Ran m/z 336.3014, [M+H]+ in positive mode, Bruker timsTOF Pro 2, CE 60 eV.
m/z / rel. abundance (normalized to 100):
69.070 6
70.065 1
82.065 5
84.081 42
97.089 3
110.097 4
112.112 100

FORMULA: C20H37N3O
SMILES: C1CC1(CNC(=O)C1CCN(C2CCN(CC)CC2)CC1)C(C)C
